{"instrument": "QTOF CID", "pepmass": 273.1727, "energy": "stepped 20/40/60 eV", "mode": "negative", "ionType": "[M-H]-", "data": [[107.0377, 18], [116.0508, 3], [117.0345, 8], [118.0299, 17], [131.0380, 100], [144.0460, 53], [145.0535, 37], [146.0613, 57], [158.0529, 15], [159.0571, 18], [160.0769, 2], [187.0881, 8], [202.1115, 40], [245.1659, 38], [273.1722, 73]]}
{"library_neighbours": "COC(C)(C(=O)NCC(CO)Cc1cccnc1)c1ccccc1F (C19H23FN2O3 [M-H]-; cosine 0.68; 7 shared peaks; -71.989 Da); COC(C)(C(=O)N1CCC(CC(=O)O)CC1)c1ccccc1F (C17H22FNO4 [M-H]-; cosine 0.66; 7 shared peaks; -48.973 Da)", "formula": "C15H22N4O", "fragments": "159.0571 C9H7N2O-", "rdbe": "7", "smiles": "CC(C)N(Cc1cn(-c2ccc(O)cc2)nn1)C(C)C"}
